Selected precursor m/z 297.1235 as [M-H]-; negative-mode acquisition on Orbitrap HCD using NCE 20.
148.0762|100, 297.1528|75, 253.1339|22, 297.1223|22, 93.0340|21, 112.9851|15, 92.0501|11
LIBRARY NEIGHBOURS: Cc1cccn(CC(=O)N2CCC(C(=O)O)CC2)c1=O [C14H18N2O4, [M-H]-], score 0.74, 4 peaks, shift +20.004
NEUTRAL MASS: 298.1317
FORMULA: C17H18N2O3
NEUTRAL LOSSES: CO2 (carbon dioxide) to 253.1339
NAME: 4-[2-(pyridin-3-yl)ethyl]-2,3,4,5-tetrahydro-1,4-benzoxazepine-9-carboxylic acid
SMILES: O=C(O)c1cccc2c1OCCN(CCc1cccnc1)C2
